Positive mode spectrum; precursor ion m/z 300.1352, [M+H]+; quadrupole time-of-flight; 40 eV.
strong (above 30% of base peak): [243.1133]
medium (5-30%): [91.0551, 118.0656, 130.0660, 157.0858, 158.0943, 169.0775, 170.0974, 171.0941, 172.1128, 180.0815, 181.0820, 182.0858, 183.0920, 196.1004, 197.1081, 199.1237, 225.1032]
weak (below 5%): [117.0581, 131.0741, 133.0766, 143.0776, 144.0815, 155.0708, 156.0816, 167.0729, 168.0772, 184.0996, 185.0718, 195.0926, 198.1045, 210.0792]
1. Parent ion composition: C16H18N3O3+
2. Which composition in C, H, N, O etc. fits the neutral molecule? C16H17N3O3
3. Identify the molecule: carbamoylmethyl 5-cyclopropyl-1-(2-methylphenyl)-1H-pyrazole-4-carboxylate
4. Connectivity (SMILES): Cc1ccccc1-n1ncc(C(=O)OCC(N)=O)c1C1CC1
